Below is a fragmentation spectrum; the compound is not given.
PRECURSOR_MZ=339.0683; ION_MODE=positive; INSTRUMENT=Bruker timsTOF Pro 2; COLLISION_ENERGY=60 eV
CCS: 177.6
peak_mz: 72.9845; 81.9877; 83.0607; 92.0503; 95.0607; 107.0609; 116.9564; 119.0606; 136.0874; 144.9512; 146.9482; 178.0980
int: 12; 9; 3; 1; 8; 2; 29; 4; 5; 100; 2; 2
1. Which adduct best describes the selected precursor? [M+H]+
2. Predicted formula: C14H15ClN4O2S
3. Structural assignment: Cn1nccc1C1NC(=O)CCC1NC(=O)c1ccsc1Cl
